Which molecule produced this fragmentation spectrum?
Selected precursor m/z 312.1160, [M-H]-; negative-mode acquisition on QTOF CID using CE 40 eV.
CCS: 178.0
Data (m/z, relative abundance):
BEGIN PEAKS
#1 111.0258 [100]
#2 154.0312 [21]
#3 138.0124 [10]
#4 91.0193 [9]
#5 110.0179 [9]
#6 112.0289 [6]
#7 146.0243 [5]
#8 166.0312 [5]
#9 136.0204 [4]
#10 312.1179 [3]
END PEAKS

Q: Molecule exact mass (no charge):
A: 313.1227
Q: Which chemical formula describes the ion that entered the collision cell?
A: C17H15FN3O2-
Q: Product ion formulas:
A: 166.0312 C8H5FNO2-, 154.0312 C7H5FNO2-, 146.0243 C8H4NO2-, 111.0258 C6H4FO-, 91.0193 C6H3O-
Q: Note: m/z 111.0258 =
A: C6H4FO-
Q: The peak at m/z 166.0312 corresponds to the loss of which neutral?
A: C9H10N2
Q: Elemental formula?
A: C17H16FN3O2
Q: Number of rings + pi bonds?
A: 11
Q: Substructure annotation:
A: amide; phenol; benzene ring; pyridine; imidazole; aryl fluoride
Q: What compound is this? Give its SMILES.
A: Cc1cccn2cc(CCNC(=O)c3ccc(O)cc3F)nc12
